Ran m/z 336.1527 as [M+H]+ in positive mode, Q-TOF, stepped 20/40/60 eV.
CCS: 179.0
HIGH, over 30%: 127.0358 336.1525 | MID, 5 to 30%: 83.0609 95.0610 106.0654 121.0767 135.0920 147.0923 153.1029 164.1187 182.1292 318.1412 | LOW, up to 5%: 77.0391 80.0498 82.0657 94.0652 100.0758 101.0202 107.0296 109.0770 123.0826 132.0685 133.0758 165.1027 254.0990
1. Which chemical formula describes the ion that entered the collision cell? C17H20F2N3O2+
2. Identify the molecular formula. C17H19F2N3O2
3. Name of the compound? 2-(2,5-difluorophenyl)-1-[(3S,4R)-3-(hydroxymethyl)-4-(1-methyl-1H-pyrazol-4-yl)pyrrolidin-1-yl]ethan-1-one
4. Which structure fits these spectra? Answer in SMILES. Cn1cc(C2CN(C(=O)Cc3cc(F)ccc3F)CC2CO)cn1
